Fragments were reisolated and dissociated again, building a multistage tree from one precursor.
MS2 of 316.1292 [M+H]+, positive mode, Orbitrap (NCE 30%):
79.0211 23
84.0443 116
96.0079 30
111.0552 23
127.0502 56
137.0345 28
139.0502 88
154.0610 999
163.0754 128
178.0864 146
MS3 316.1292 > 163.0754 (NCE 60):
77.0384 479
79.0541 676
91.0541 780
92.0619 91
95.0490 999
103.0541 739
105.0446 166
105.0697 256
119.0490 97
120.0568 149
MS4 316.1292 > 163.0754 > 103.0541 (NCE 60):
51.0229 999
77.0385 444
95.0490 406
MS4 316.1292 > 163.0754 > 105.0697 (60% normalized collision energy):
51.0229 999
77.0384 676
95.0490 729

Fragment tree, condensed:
C16H18N3O4+ -(C6H7N3O2)-> C10H11O2+ -(C2H4O2)-> C8H7+
C16H18N3O4+ -(C6H7N3O2)-> C10H11O2+ -(C2H2O2)-> C8H9+
{"formula": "C16H17N3O4", "smiles": "N(C(=O)c1cnc(OC)nc1)C1CCOc2ccc(OC)cc21", "name": "2-methoxy-N-[(4S)-6-methoxy-3,4-dihydro-2H-1-benzopyran-4-yl]pyrimidine-5-carboxamide"}
